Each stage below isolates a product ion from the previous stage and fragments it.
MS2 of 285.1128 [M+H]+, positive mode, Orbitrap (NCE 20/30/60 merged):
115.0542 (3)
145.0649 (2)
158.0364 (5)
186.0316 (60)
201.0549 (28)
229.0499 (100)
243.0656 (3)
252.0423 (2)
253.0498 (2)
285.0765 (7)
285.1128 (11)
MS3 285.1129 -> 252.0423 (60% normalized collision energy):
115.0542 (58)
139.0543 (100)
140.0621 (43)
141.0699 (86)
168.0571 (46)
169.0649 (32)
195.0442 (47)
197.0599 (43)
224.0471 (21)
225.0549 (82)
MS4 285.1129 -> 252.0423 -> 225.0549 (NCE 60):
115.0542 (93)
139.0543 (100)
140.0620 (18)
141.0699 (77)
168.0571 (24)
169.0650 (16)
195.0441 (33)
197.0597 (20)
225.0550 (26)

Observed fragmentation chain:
C17H17O4+ -(C2H9)-> C15H8O4+
- Molecular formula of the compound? C17H16O4
- Deduced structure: COc1c2ccoc2c(CC=C(C)C)c2oc(=O)ccc12
- Name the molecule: Swietenocoumarin B
- Anyone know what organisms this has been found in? Dorstenia gigas, Chloroxylon faho
